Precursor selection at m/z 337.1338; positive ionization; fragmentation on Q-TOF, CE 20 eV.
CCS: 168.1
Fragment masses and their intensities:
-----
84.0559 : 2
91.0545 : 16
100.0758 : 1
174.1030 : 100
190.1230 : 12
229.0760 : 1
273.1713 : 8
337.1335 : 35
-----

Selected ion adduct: [M+H]+. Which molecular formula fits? C15H20N4O3S. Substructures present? methoxy, sulfonamide, benzene ring, pyrrolidine. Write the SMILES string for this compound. COC1CC(c2nncn2C)N(S(=O)(=O)Cc2ccccc2)C1.
